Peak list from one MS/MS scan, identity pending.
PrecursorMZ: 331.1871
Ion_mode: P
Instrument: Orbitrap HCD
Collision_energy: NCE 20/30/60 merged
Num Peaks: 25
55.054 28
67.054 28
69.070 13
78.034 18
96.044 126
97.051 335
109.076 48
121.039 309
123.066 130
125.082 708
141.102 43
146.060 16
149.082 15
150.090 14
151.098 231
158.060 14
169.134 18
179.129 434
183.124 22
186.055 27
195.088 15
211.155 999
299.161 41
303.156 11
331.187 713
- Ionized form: [M+H]+
- Neutral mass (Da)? 330.1804
- Major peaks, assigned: 299.161 C15H19N6O+; 211.155 C10H19N4O+; 179.129 C9H15N4+; 151.098 C7H11N4+; 125.082 C5H9N4+; 123.066 C5H7N4+; 121.039 C6H5N2O+; 96.044 C5H6NO+
- Which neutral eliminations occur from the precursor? CH4O (methanol) to 299.161
- Molecular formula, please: C16H22N6O2
- Putative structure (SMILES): CCn1c(C(=O)Nc2ccccn2)nnc1N1CCC(OC)CC1
